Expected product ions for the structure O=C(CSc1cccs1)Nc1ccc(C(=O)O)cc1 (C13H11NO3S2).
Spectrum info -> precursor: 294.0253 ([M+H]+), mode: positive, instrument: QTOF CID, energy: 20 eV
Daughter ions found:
"peak_mz","I","annotation"
"85.011","4","C4H5S+"
"120.044","100","C7H6NO+"
"121.028","9","C7H5O2+"
"128.983","67","C5H5S2+"
"130.979","7",""
"138.055","48","C7H8NO2+"
"147.044","3","C9H7O2+"
"158.096","4",""
"175.039","17",""
